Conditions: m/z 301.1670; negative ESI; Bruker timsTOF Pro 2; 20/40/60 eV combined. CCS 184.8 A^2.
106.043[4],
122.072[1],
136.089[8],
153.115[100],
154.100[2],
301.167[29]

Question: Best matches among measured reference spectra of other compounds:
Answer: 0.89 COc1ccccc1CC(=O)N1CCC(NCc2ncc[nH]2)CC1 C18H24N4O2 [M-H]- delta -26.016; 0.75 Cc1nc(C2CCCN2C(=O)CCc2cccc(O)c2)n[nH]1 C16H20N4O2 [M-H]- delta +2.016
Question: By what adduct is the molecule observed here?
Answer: [M-H]-
Question: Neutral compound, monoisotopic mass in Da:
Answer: 302.1743
Question: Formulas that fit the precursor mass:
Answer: C16H22N4O2 (0.0 ppm), C15H26O6 (+4.4 ppm), C10H24F2N4O4 (-7.6 ppm), C8H23FN6O5 (+9.5 ppm); 18 CHNOPSFCl formulas within 10 ppm
Question: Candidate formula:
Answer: C16H22N4O2
Question: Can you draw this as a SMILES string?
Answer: COc1ccccc1CC(=O)NC(c1nnc(C)[nH]1)C(C)C
